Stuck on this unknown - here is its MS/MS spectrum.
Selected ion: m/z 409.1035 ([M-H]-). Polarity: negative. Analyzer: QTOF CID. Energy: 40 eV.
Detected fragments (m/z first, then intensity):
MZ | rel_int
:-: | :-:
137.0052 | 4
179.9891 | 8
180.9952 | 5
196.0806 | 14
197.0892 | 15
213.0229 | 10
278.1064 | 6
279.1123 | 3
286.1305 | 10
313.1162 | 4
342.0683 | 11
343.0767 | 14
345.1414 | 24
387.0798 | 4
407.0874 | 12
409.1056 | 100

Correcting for [M-H]-, the parent compound comes out at 409.1035 + 1.0073 = 410.1108 Da.
Of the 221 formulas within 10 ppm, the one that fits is C19H20F2N2O4S (-1.0 ppm, RDBE 10).
Going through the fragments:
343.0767 C17H15N2O4S-, loss of C2H4F2
342.0683 C17H14N2O4S-, loss of C2H5F2
213.0229 C9H9O4S-, loss of C10H10F2N2
197.0892 C10H11F2N2-, loss of C9H8O4S
Substructure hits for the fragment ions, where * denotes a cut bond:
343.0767 *N1Cc2ccc(NS(=O)(=O)c3cccc(C(=O)OC)c3C)cc2C1
213.0229 *S(=O)(=O)c1cccc(C(=O)OC)c1C
197.0892 *Nc1ccc2c(c1)CN(CC(F)F)C2
Solution: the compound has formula C19H20F2N2O4S and SMILES COC(=O)c1cccc(S(=O)(=O)Nc2ccc3c(c2)CN(CC(F)F)C3)c1C.
